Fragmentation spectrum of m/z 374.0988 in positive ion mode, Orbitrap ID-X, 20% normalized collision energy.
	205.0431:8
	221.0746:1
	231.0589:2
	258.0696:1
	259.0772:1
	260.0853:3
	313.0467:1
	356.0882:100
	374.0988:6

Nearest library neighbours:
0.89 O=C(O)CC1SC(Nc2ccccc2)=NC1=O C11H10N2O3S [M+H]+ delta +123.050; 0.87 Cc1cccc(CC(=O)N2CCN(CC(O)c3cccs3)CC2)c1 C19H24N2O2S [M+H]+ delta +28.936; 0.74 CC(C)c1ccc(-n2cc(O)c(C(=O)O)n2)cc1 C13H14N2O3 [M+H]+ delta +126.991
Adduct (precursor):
[M+H]+
Candidate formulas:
C18H19N3O2S2 (-0.9 ppm), C9H21FN7O2PS2 (-1.2 ppm), C10H12F5N7O3 (-1.8 ppm), C12H22Cl2FN5OS (+2.4 ppm), C12H16ClF4N5O2 (-3.6 ppm); 62 CHNOPSFCl formulas within 5 ppm
Give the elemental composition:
C18H19N3O2S2
Identify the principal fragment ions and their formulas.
356.0882 C18H18N3OS2+; 260.0853 C13H14N3OS+; 205.0431 C10H9N2OS+
Annotated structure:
O=C(c1nc2ccccc2s1)N1CCN(CC(O)c2cccs2)CC1
